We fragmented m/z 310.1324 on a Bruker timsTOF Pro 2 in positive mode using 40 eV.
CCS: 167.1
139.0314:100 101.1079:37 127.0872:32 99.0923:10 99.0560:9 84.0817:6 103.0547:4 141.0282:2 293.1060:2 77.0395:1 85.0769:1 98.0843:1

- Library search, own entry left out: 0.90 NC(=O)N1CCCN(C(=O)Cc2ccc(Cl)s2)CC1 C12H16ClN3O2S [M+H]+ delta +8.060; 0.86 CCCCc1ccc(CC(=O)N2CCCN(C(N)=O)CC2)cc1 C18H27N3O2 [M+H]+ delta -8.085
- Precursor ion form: [M+H]+
- Monoisotopic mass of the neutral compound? 309.1244
- Which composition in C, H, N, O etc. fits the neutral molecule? C15H20ClN3O2
- Identify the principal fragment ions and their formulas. 139.0314 C8H8Cl+; 127.0872 C6H11N2O+; 101.1079 C5H13N2+
- Report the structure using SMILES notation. Cc1cccc(CC(=O)N2CCCN(C(N)=O)CC2)c1Cl
- Record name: 4-[2-(2-chloro-3-methylphenyl)acetyl]-1,4-diazepane-1-carboxamide
